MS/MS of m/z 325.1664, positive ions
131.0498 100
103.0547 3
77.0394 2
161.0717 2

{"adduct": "[M+H]+", "neutral_mass": "324.1586", "formula": "C18H20N4O2", "name": "5-({[(1-benzofuran-2-yl)methyl]amino}methyl)-4H,5H,6H,7H-pyrazolo[1,5-a]pyridine-3-carboxamide", "smiles": "NC(=O)c1cnn2c1CC(CNCc1cc3ccccc3o1)CC2", "instrument": "Bruker timsTOF Pro 2", "collision_energy": "40 eV", "ccs": "176.9"}
